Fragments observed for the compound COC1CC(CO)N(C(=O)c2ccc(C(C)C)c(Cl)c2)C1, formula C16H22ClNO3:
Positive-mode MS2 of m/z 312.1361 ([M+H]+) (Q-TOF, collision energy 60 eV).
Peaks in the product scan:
m/z       I(rel)
-------------------
89.039    8.7
91.055    20.4
102.047   6.6
103.055   5.5
115.055   38.2
117.070   24.9
118.078   7.2
125.016   100.0
138.024   26.2
153.047   5.3
166.018   8.7
181.043   23.8
